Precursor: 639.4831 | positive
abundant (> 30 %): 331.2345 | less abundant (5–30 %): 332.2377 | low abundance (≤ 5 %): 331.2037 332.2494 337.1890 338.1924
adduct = [2M+Na]+
formula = C18H32N2O2
precursor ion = C36H64N4NaO4+
smiles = O=C(C1CCC(C(N)=O)CC1)N1CCCCCC1CC(C)C
instrument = Bruker timsTOF Pro 2
collision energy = 40 eV
ccs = 267.7
